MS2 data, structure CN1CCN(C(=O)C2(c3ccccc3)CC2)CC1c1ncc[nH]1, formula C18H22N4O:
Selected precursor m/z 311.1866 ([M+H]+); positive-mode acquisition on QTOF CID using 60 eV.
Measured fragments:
Large (over 30%): m/z 117.0701 [C9H9+] / 115.0545 [C9H7+] / 91.0543 [C7H7+]
Small (up to 5%): m/z 199.1224 [C13H15N2+] / 98.0838 [C5H10N2+] / 97.0762 [C5H9N2+] / 69.0450 [C3H5N2+]
